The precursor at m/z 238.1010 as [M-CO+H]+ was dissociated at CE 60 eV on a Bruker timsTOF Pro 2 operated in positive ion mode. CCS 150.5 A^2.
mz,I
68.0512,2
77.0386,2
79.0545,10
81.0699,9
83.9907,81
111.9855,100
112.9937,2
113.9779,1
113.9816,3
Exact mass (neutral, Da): 265.0885. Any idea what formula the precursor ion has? C11H16N3OS+. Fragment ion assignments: 111.9855 C4H2NOS+, 83.9907 C3H2NS+, 79.0545 C6H7+. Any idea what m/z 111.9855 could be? C4H2NOS+. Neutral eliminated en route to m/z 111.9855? C7H14N2. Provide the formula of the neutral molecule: C12H15N3O2S. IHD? 7. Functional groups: amide, lactam, piperazine, thiazole. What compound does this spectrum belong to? 4-(1,3-thiazole-4-carbonyl)-decahydroquinoxalin-2-one. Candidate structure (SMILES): c1(C(=O)N2CC(=O)NC3CCCCC32)cscn1.
